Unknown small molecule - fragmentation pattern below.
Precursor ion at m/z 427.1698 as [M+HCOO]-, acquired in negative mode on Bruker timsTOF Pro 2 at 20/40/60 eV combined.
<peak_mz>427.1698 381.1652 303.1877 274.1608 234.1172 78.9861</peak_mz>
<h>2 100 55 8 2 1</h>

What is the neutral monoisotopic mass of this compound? 382.1726
Which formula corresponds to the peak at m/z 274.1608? C17H21FNO-
Neutral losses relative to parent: CH2O2 (formic acid from the adduct) to 381.1652
Molecular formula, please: C19H27FN2O3S
Substructures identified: amide; sulfonamide; benzene ring; piperidine; aryl fluoride
Q: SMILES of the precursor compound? CS(=O)(=O)N1CCCC(C(=O)NC(c2ccc(F)cc2)C2CCCC2)C1
